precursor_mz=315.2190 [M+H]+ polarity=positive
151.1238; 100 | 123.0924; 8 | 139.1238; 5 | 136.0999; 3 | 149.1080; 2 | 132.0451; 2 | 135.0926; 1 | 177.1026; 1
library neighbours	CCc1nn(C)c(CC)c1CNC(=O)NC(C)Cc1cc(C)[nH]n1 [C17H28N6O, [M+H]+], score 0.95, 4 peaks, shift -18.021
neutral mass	314.2107
formula	C18H26N4O
fragments	151.1238 C9H15N2+; 139.1238 C8H15N2+; 123.0924 C7H11N2+
groups	amide, aniline nitrogen, benzene ring, pyrazole
name	3-{[(3,5-diethyl-1-methyl-1H-pyrazol-4-yl)methyl]amino}-N,N-dimethylbenzamide
smiles	CCc1nn(C)c(CC)c1CNc1cccc(C(=O)N(C)C)c1
instrument	Bruker timsTOF Pro 2
collision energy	40 eV
ccs	172.5
